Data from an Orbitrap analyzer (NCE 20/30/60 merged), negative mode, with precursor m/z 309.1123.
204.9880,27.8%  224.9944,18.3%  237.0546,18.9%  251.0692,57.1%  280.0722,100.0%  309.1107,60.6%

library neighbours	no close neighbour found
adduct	[M-H]-
formula	C19H18O4
precursor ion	C19H17O4-
fragments	280.0722 C17H12O4-, 251.0692 C16H11O3-, 237.0546 C15H9O3-
groups	phenol; benzene ring; furan
smiles	CCOc1cc(-c2ccc(O)cc2)cc(=O)c2c(C)oc(C)c12
